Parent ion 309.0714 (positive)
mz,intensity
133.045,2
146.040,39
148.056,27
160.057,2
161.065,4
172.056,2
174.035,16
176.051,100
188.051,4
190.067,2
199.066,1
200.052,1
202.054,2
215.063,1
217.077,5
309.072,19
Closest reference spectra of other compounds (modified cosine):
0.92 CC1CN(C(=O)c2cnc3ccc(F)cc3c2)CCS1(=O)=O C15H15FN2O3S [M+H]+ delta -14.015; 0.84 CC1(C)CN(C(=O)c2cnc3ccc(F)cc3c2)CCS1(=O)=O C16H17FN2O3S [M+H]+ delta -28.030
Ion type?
[M+H]+
What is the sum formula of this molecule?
C14H13FN2O3S
Canonical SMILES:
c1(F)ccc2ncc(C(=O)N3CCS(=O)(=O)CC3)cc2c1
Which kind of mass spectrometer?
Bruker timsTOF Pro 2
CE:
40 eV
Collision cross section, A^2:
168.0
